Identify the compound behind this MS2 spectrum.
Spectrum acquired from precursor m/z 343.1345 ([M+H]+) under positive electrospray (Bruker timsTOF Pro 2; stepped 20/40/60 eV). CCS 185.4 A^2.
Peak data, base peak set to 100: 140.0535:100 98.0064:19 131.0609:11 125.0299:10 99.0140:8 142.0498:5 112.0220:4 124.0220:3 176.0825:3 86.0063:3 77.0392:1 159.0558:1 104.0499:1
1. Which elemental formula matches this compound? C16H18N6OS
2. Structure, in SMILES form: CCC(C)(NC(=O)Cc1ccc(-n2cnnn2)cc1)c1nccs1
3. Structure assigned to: 2-[4-(1H-1,2,3,4-tetrazol-1-yl)phenyl]-N-[2-(1,3-thiazol-2-yl)butan-2-yl]acetamide
